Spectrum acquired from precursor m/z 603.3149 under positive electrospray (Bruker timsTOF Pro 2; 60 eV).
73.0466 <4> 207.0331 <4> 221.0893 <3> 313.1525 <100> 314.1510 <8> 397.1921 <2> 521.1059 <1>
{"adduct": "[2M+Na]+", "neutral_mass": "290.1630", "formula": "C16H22N2O3", "fragments": "313.1525 C16H22N2NaO3+", "smiles": "COc1ccc2c(c1)N(CCN1CCCC1=O)CC(C)O2"}
